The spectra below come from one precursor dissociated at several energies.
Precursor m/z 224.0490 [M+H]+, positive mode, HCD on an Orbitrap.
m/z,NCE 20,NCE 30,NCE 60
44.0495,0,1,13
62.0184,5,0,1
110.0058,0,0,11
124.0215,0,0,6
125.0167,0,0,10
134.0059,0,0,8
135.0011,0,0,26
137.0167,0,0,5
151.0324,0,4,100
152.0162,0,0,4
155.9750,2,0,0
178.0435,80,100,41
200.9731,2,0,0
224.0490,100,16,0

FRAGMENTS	178.0435 C8H8N3S+, 135.0011 C6H3N2S+, 44.0495 C2H6N+
FORMULA	C9H9N3O2S
SMILES	CC(Nc1ncnc2sccc12)C(=O)O
